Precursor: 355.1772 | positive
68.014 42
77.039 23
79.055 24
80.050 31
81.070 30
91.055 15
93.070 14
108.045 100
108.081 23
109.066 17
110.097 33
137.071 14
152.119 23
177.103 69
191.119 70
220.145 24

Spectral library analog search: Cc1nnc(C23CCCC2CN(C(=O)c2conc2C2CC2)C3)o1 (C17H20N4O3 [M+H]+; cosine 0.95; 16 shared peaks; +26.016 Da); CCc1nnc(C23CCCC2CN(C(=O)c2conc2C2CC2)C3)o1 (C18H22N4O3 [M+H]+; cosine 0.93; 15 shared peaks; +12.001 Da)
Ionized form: [M+H]+
What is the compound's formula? C19H22N4O3
Any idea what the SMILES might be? O=C(c1conc1C1CC1)N1CC2CCCC2(c2nnc(C3CC3)o2)C1
Instrument: Bruker timsTOF Pro 2
Which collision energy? 60 eV
Collision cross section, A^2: 185.8
